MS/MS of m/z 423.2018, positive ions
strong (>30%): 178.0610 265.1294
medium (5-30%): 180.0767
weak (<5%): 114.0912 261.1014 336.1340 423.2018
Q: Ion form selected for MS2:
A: [M+H]+
Q: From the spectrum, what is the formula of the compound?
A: C23H26N4O4
Q: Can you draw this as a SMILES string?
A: COc1ccc2ccccc2c1C1NC(=O)NC2=C1C(=O)N(CCN1CCOCC1)C2
Q: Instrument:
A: Orbitrap ID-X
Q: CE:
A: NCE 30%
